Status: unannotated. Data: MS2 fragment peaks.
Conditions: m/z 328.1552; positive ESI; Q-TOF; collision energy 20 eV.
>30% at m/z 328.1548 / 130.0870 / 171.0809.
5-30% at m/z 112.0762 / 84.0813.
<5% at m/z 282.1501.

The [M+H]+ assignment implies a neutral mass of 328.1552 - 1.0073 = 327.1479 Da.
10 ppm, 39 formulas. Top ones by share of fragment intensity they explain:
C12H21N7O2S +0.5 ppm, 100%
C19H21NO4 +2.6 ppm, 100%
C9H19F2N7O4 +3.9 ppm, 100%
C11H25N3O6S +4.6 ppm, 100%
C13H22N5O3P +5.8 ppm, 100%
Coverage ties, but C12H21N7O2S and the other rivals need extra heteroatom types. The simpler C19H21NO4 is right (+2.6 ppm; RDBE 10).
MS2 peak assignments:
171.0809 C12H11O+, loss of C7H11NO3
130.0870 C6H12NO2+, loss of C13H10O2
112.0762 C6H10NO+, loss of C13H12O3
84.0813 C5H10N+, loss of C14H12O4
Here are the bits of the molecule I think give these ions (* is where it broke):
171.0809 *Cc1cccc2ccc(OC)cc12
130.0870 *N1CCC(C)(C(=O)O)C1
84.0813 *N1CCC(*)(C)C1
The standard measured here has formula C19H21NO4 and structure COc1ccc2cccc(CC(=O)N3CCC(C)(C(=O)O)C3)c2c1.
